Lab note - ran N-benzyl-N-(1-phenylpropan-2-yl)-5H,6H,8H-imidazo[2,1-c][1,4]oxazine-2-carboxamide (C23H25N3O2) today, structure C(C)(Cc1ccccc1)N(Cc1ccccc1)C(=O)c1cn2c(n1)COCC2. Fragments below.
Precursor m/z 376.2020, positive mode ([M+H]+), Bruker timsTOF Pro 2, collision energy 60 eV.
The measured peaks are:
strong (>30%): 91.0548 [C7H7+] 151.0508 [C7H7N2O2+]
medium (5-30%): 107.0246 [C5H3N2O+] 137.0716 [C7H9N2O+]
weak (<5%): 107.0609 [C6H7N2+] 215.1183
CCS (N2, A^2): 189.2
